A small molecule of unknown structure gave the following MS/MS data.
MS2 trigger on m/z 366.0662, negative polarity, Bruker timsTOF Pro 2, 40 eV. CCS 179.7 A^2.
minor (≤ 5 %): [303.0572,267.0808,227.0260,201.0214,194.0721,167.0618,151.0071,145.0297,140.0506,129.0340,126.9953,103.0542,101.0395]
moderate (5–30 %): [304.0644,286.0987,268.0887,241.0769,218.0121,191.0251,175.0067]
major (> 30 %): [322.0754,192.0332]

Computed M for [M-H]-: 366.0662 + 1.0073 = 367.0735
Candidates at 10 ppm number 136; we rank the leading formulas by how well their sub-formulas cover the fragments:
C15H15FN3O5P +0.4 ppm, 100%
C17H19ClNO4P -1.5 ppm, 100%
C19H14ClN3O3 +3.0 ppm, 100%
The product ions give C19H14ClN3O3 and C15H15FN3O5P the same support; formula: C19H14ClN3O3 (+3.0 ppm, RDBE 14).
Fragment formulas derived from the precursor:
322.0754 C18H13ClN3O-, loss of carbon dioxide (CO2)
304.0644 C18H11ClN3-, loss of CH2O3
286.0987 C18H12N3O-, loss of CHClO2
268.0887 C18H10N3-, loss of CH3ClO3
218.0121 C10H5ClN3O-, loss of C9H8O2
192.0332 C9H7ClN3-, loss of C10H6O3
175.0067 C9H4ClN2-, loss of C10H9NO3
Parts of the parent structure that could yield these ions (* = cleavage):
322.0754 *c1ccccc1CC(*)C(=O)Nc1ccnn1-c1ccc(Cl)cc1
218.0121 *C(=O)Nc1ccnn1-c1ccc(Cl)cc1
192.0332 *Nc1ccnn1-c1ccc(Cl)cc1
175.0067 *c1ccnn1-c1ccc(Cl)cc1
Taken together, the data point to O=C1OC(C(=O)Nc2ccnn2-c2ccc(Cl)cc2)Cc2ccccc21 (C19H14ClN3O3).
